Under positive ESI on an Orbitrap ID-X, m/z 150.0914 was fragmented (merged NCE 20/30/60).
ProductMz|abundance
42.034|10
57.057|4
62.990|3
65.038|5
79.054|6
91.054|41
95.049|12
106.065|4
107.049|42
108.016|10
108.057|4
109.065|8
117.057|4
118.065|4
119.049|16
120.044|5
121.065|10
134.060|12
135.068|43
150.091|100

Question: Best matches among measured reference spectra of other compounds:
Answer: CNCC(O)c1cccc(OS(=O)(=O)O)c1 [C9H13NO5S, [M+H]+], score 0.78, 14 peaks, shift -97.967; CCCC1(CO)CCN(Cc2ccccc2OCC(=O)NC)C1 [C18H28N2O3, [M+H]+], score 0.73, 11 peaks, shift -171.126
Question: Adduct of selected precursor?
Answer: [M+H-H2O]+
Question: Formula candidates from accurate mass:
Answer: C9H13NO2 (+0.4 ppm)
Question: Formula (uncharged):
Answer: C9H13NO2
Question: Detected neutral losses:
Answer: CH3 (a methyl radical) to 135.068, CH5N (methylamine) to 119.049
Question: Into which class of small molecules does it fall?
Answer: Benzenoids > Phenols > 1-hydroxy-2-unsubstituted benzenoids
Question: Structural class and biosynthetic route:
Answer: Alkaloids > Tyrosine alkaloids
Question: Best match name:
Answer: (-)-Synephrine
Question: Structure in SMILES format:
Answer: CNCC(O)c1ccc(O)cc1
Question: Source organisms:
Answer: Citrus reticulata, Citrus deliciosa, among others
